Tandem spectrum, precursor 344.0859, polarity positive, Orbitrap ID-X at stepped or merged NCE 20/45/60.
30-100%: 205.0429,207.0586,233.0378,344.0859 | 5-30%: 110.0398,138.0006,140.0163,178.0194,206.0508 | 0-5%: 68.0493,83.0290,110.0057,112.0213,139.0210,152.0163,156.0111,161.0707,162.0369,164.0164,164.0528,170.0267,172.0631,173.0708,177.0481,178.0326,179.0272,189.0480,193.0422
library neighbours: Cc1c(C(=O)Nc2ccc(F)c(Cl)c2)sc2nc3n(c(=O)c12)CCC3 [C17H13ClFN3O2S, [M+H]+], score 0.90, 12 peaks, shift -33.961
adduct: [M+H]+
neutral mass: 343.0791
formula: C17H14FN3O2S
smiles: Cc1c(C(=O)Nc2ccc(F)cc2)sc2nc3n(c(=O)c12)CCC3
